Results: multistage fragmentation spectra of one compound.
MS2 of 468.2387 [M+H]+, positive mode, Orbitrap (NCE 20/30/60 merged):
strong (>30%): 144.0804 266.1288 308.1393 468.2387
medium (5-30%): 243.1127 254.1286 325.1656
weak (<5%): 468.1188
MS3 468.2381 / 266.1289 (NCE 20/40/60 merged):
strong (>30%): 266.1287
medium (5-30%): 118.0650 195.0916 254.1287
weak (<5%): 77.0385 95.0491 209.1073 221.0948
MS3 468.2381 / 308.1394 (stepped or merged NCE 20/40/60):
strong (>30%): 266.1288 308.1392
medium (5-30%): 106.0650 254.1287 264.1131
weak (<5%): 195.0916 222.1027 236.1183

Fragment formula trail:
C28H30N5O2+, minus C12H14N2O gives C16H16N3O+
C28H30N5O2+, minus C10H12N2 gives C18H18N3O2+
What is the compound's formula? C28H29N5O2. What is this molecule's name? N-[2-(1H-INDOL-3-YL)ETHYL]-3-{6-METHOXY-3,4-DIMETHYL-1-PHENYL-1H-PYRAZOLO[3,4-B]PYRIDIN-5-YL}PROPANAMIDE. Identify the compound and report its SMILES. COc1nc2c(c(C)nn2-c2ccccc2)c(C)c1CCC(=O)NCCc1c[nH]c2ccccc12.
